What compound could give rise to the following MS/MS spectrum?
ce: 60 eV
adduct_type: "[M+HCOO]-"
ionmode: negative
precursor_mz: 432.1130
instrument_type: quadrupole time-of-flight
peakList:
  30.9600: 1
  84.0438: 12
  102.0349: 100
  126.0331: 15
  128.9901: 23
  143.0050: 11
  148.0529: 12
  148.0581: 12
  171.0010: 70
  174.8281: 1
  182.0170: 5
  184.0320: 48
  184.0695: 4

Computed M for [M+HCOO]-: 432.1130 - 44.9982 = 387.1148
128 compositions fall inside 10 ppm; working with C20H19ClFN3O2 (-0.5 ppm; RDBE 12).
Working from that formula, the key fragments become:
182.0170 C9H6ClFN-, loss of C12H14N2O4
148.0581 C9H7FN-, loss of C12H13ClN2O4
143.0050 C7H5ClF-, loss of C14H15N3O4
128.9901 C6H3ClF-, loss of C15H17N3O4
102.0349 C7H4N-, loss of C14H16ClFN2O4
84.0438 C4H6NO-, loss of C17H14ClFN2O3
For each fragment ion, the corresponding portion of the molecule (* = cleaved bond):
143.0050 *C(*)c1ccc(F)c(Cl)c1
128.9901 *c1ccc(F)c(Cl)c1
102.0349 *c1cccc(C#N)c1
84.0438 *C1CN(*)CCO1
Our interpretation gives 2-(3-chloro-4-fluorophenyl)-N-[1-(3-cyanophenyl)ethyl]morpholine-4-carboxamide (C20H19ClFN3O2): O=C(NC(C)c1cccc(C#N)c1)N1CCOC(c2ccc(F)c(Cl)c2)C1
